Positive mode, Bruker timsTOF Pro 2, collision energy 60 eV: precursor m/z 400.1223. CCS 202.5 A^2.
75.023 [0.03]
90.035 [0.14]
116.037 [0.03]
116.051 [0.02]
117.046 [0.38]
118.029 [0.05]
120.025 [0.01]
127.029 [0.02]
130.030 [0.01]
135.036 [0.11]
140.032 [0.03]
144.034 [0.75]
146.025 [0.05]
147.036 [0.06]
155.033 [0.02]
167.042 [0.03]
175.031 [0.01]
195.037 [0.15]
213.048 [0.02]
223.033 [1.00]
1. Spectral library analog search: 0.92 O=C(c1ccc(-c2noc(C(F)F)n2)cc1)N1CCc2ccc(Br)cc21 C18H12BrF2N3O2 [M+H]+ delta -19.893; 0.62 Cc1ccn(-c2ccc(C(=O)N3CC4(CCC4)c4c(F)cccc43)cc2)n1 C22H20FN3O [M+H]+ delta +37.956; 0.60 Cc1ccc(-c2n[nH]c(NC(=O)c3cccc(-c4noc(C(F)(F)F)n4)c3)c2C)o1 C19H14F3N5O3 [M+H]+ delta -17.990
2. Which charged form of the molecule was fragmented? [M+H]+
3. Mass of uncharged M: 399.1143
4. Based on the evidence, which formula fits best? C19H15F2N5O3
5. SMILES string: NC(=O)N1CCc2ccc(NC(=O)c3ccc(-c4noc(C(F)F)n4)cc3)cc21
6. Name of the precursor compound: 6-{4-[5-(difluoromethyl)-1,2,4-oxadiazol-3-yl]benzamido}-2,3-dihydro-1H-indole-1-carboxamide
